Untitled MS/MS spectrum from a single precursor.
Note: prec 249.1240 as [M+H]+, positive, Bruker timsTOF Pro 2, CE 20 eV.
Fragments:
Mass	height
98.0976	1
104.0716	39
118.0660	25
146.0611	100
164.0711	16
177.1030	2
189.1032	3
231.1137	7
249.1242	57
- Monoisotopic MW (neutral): 248.1161
- Formula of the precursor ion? C13H17N2O3+
- Main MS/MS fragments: 231.1137 C13H15N2O2+; 146.0611 C9H8NO+; 118.0660 C8H8N+; 104.0716 C4H10NO2+
- m/z 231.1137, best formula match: C13H15N2O2+
- Neutral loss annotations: H2O (water) to 231.1137
- Which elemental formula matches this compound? C13H16N2O3
- Hydrogen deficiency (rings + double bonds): 7
- Please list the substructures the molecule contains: carboxylic acid; amide; pyridine
- SMILES: CN(CCC(=O)O)C(=O)C1CC1c1cccnc1
